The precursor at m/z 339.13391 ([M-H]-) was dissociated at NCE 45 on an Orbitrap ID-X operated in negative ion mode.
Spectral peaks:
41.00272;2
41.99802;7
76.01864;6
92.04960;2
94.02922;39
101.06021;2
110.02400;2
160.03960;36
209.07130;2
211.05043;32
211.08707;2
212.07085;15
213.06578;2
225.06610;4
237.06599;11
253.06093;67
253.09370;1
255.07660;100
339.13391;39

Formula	C19H20N2O4
Smiles	CC(=O)c1cccc(NC(=O)c2ccc(OC3CCOCC3)nc2)c1
